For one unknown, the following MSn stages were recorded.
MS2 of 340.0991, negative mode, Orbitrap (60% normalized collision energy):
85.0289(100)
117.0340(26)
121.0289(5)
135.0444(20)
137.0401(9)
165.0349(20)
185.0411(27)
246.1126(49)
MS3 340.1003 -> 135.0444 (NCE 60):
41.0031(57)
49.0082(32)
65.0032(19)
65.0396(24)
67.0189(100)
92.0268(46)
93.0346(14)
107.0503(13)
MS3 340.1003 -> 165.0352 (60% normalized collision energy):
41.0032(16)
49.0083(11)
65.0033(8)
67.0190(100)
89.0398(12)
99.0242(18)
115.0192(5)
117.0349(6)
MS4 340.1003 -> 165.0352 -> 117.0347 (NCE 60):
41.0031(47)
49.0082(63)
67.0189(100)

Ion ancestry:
C16H16F2NO5- -(C8H9F2NO3)-> C8H7O2-
- Which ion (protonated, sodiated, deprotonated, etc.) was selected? [M-H]-
- Predicted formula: C16H17F2NO5
- Write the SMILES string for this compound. O=C(O)C1(C(=O)N2CCOC(c3cccc(OC(F)F)c3)C2)CC1
